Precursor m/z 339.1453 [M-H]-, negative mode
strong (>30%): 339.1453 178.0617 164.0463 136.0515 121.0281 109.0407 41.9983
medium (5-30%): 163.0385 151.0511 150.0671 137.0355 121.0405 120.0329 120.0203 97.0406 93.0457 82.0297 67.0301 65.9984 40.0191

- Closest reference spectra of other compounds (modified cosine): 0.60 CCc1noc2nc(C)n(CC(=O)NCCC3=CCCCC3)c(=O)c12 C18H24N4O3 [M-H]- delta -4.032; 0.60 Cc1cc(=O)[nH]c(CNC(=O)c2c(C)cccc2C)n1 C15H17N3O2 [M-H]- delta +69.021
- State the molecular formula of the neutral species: C18H20N4O3
- Do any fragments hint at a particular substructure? 41.9983 = cyanate
- Can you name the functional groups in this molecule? amide, benzene ring, pyrimidine
- Substance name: 2-{3,6-DIMETHYL-4-OXO-4H,5H-[1,2]OXAZOLO[5,4-D]PYRIMIDIN-5-YL}-N-[2-(4-METHYLPHENYL)ETHYL]ACETAMIDE
- Translate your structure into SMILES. c1(CCNC(=O)Cn2c(C)nc3onc(C)c3c2=O)ccc(C)cc1
- Which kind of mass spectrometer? Orbitrap ID-X, MSn scans merged into one pseudo-MS2
- CE: merged NCE 20/30/40/60
